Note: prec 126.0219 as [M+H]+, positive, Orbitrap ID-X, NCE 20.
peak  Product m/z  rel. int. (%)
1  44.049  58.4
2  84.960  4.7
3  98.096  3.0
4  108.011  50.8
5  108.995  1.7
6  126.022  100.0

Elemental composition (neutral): C2H7NO3S. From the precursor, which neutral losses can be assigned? H2O (water) to 108.011. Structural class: Organic acids and derivatives > Organic sulfonic acids and derivatives > Organosulfonic acids and derivatives. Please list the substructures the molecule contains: primary amine, sulfonic acid. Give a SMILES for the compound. NCCS(=O)(=O)O. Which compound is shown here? taurine. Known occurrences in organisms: Homo sapiens, Artemisia herba-alba, Mus musculus, Escherichia coli and 6 more.
